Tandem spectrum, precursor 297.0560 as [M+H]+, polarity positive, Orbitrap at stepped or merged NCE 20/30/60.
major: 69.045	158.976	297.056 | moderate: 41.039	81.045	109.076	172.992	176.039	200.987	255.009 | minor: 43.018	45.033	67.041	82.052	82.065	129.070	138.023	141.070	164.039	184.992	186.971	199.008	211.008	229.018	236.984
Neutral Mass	296.0483
Formula	C14H14Cl2N2O
Rdbe	8
Class	Benzene and substituted derivatives / Benzylethers
Np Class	Alkaloids; Histidine alkaloids; Imidazole alkaloids
Groups	benzene ring, imidazole, aryl chloride
Smiles	C=CCOC(Cn1ccnc1)c1ccc(Cl)cc1Cl
Name	Enilconazole
